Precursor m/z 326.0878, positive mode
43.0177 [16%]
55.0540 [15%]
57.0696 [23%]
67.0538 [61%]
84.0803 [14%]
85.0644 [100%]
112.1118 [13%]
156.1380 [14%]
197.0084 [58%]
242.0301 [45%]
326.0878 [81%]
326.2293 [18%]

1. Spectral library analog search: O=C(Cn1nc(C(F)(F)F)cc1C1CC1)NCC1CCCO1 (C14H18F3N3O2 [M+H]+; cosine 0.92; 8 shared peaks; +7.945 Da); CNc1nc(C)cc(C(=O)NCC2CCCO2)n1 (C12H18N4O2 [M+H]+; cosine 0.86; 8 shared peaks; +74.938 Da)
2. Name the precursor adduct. [M+H]+
3. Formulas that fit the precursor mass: C12H15ClF3N3O2 (+0.1 ppm), C8H16FN7O2S2 (+4.4 ppm), C9H17Cl2N7O2 (-4.8 ppm); 33 CHNOPSFCl formulas within 5 ppm
4. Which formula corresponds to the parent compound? C12H15ClF3N3O2
5. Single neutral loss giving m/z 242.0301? C5H8O
6. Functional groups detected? amide, pyrazole, trifluoromethyl, aryl chloride
7. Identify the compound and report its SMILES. Cc1c(Cl)c(C(F)(F)F)nn1CC(=O)NCC1CCCO1
8. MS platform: Orbitrap ID-X
9. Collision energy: NCE 20/30/60 merged
